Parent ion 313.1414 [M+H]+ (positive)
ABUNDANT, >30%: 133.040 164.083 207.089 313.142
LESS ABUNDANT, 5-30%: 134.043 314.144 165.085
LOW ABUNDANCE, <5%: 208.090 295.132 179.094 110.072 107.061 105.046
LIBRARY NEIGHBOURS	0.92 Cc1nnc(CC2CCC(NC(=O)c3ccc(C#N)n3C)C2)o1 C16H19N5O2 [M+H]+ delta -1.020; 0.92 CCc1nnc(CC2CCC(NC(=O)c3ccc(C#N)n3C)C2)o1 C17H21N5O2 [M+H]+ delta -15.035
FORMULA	C15H16N6O2
FRAGMENTS	295.132 C15H15N6O+, 207.089 C9H11N4O2+, 164.083 C8H10N3O+, 133.040 C7H5N2O+
RDBE	11
SMILES	Cn1cc(N2CCC(NC(=O)c3cc(C#N)cn3C)C2=O)cn1
INSTRUMENT	Bruker timsTOF Pro 2
COLLISION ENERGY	20 eV
CCS	180.9
